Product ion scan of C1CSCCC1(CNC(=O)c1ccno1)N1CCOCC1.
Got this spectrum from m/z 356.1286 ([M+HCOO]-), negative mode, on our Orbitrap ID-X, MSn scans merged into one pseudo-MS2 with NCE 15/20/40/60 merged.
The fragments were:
big peaks (>30%): [41.0031 [C2HO-], 239.1221, 310.1227 [C14H20N3O3S-]]
mid-size peaks (5-30%): [44.9977, 86.0069]
small peaks (<5%): [40.0191 [C2H2N-], 283.1118 [C13H19N2O3S-]]
